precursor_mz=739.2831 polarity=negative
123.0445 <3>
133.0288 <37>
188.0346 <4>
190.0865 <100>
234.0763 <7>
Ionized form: [M-H]-. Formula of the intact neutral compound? C37H48N4O8S2. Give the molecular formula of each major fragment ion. 190.0865 C11H12NO2-; 133.0288 C8H5O2-. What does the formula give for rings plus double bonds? 16. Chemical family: Carboxylic acids and derivatives / Amino acids, peptides, and analogues. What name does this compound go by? Odevixibat. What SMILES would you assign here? CCCCC1(CCCC)CN(c2ccccc2)c2cc(SC)c(OCC(=O)NC(C(=O)NC(CC)C(=O)O)c3ccc(O)cc3)cc2S(=O)(=O)N1. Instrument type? Orbitrap ID-X. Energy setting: NCE 30%.
